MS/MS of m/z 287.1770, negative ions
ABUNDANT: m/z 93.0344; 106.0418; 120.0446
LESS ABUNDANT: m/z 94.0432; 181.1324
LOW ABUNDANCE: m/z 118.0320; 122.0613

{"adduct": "[M-H]-", "formula": "C17H24N2O2", "smiles": "O=C(NCC1CC1)C1(NCc2cccc(O)c2)CCCC1", "instrument": "Bruker timsTOF Pro 2", "collision_energy": "60 eV", "ccs": "174.0"}
